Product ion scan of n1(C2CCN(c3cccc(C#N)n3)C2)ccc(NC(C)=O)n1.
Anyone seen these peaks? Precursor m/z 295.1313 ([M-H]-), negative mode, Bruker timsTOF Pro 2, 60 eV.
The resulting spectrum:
118.042 (63)
103.030 (7)
91.032 (47)
82.041 (100)
Collision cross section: 176.7
